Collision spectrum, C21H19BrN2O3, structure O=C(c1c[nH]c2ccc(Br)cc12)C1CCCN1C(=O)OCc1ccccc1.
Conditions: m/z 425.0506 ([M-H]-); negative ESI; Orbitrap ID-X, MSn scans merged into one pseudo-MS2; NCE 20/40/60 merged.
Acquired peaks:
78.919 ... 0.69 Br-; 193.961 ... 0.15 C8H5BrN-; 217.961 ... 0.77 C10H5BrN-; 220.948 ... 0.06 C9H4BrNO-
221.956 ... 0.15 C9H5BrNO-; 244.972 ... 1.00 C11H6BrN2-; 245.992 ... 0.03 C12H9BrN-; 425.051 ... 0.44 C21H18BrN2O3-
